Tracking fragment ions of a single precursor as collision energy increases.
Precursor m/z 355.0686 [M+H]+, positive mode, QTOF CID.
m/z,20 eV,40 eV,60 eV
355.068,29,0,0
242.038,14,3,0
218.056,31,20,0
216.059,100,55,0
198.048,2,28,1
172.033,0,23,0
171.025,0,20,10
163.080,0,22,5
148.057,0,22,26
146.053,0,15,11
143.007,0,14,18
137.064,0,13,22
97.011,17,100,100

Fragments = 242.038 C11H10ClFNO2+, 216.059 C10H12ClFNO+, 198.048 C10H10ClFN+, 172.033 C8H8ClFN+, 148.057 C9H7FN+, 146.053 C10H7F+
Formula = C16H16ClFN2O2S
Smiles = O=C(NCc1ccsc1)N1CCOC(c2ccc(F)c(Cl)c2)C1
